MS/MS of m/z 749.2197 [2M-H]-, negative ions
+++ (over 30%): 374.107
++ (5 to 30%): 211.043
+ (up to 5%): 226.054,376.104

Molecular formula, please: C19H21NO5S. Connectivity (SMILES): c1ccc(CC(NS(=O)(=O)c2ccc3c(c2)CC(C)(C)O3)C(=O)O)cc1. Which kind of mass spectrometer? Bruker timsTOF Pro 2. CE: 40 eV. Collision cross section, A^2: 256.6.
